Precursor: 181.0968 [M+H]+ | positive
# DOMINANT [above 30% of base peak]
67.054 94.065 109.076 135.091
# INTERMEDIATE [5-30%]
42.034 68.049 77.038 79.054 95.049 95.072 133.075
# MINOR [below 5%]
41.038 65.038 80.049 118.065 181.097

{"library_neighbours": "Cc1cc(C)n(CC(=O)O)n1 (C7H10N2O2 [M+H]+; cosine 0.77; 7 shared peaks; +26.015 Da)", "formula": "C9H12N2O2", "precursor_ion": "C9H13N2O2+", "fragments": "109.076 C6H9N2+; 94.065 C6H8N+; 67.054 C5H7+", "rdbe": "5", "smiles": "Cc1nc2c([nH]1)CC(C(=O)O)CC2", "instrument": "Orbitrap ID-X", "collision_energy": "60% (normalized)"}
